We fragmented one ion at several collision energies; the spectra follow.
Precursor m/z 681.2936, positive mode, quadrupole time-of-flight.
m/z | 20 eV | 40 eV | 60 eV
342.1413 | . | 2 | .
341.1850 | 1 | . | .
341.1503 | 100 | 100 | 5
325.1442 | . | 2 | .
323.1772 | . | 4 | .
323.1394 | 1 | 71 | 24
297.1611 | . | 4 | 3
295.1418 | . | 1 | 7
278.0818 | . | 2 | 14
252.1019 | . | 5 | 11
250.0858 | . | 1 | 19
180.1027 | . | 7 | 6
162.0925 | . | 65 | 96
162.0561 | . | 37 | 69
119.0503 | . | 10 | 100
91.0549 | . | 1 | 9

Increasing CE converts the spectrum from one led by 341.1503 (C19H21N2O4+) to one led by 119.0503 (C8H7O+).
1. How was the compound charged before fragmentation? [2M+H]+
2. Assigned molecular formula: C19H20N2O4
3. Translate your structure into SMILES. CN(C)C(=O)c1cccc(COC(=O)c2cc3c([nH]c2=O)CCC3)c1
